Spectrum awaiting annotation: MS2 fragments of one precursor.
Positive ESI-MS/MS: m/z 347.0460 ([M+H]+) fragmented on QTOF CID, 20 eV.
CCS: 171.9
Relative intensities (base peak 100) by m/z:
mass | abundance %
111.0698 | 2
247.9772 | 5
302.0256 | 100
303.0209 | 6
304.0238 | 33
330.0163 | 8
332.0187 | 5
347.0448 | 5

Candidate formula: C13H15ClN2O5S. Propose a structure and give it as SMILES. c1c(C(=O)O)ccc(S(=O)(=O)N2CCCC(C(N)=O)C2)c1Cl. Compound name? 4-[(3-carbamoylpiperidin-1-yl)sulfonyl]-3-chlorobenzoic acid.
